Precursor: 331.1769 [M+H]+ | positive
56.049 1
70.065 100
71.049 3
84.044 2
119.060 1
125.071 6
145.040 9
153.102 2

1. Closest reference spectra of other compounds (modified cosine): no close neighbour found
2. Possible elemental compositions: C9H24ClFN8O2 (+0.4 ppm), C10H28ClN6O2P (-1.1 ppm), C17H22N4O3 (+1.3 ppm), C9H26N6O5S (+3.3 ppm); 19 CHNOPSFCl formulas within 5 ppm
3. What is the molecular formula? C17H22N4O3
4. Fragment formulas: 145.040 C8H5N2O+; 125.071 C6H9N2O+; 70.065 C4H8N+
5. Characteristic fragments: 70.065 = pyrrolinium (proline/pyrrolidine immonium)
6. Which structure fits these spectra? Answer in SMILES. COCCCNC(=O)N1CCCC1c1nc(-c2ccccc2)no1
7. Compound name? N-(3-methoxypropyl)-2-(3-phenyl-1,2,4-oxadiazol-5-yl)pyrrolidine-1-carboxamide
8. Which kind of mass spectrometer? Orbitrap ID-X
9. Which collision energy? NCE 60%
